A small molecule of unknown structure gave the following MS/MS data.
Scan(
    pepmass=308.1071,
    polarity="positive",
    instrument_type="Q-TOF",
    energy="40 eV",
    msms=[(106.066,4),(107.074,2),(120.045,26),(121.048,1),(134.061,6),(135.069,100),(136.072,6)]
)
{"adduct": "[M+H]+", "formula": "C14H17N3O3S", "smiles": "CC(C)n1cnc(S(=O)(=O)N2CCOc3ccccc32)c1"}
